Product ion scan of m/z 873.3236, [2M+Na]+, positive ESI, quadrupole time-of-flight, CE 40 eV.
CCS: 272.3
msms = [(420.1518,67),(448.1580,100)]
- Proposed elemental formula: C19H22F3N5O3
- Formula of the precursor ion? C38H44F6N10NaO6+
